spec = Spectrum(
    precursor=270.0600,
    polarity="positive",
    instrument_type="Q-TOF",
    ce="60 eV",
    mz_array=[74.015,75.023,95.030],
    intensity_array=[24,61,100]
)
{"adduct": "[M+H-H2O]+", "formula": "C12H14FNO4S", "groups": "carboxylic acid, sulfonamide, benzene ring, aryl fluoride", "smiles": "O=C(O)C1CCC(NS(=O)(=O)c2ccc(F)cc2)C1"}
